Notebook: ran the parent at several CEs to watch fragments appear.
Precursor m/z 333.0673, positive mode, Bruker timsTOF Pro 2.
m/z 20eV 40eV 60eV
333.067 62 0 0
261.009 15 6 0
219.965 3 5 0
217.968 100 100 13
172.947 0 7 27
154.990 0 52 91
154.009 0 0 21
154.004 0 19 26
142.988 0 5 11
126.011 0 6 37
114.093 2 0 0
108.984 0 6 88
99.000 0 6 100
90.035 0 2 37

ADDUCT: [M+H]+
FRAGMENTS: 261.009 C9H10ClN2O3S+, 217.968 C7H5ClNO3S+, 172.947 C6H2ClO2S+, 154.004 C7H5ClNO+, 126.011 C6H5ClN+, 108.984 C6H2Cl+, 90.035 C6H4N+
FORMULA: C13H17ClN2O4S
SMILES: CCC1COCCN1C(=O)c1ccc(S(N)(=O)=O)c(Cl)c1
